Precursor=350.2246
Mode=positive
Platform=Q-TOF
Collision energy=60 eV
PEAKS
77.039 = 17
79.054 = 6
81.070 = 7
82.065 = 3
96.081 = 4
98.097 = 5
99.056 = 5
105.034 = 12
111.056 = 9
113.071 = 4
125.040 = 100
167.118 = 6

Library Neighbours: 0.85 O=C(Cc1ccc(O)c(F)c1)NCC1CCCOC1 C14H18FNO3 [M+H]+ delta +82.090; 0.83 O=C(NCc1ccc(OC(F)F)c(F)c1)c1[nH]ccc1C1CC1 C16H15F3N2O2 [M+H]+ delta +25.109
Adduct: [M+H]+
Neutral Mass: 349.2166
Formula: C19H28FN3O2
Fragments: 125.040 C7H6FO+; 111.056 C5H7N2O+; 105.034 C7H5O+; 81.070 C6H9+; 77.039 C6H5+
Smiles: CC(C)Oc1ccc(CNC(=O)N2CCC3CCC(C2)N3C)cc1F
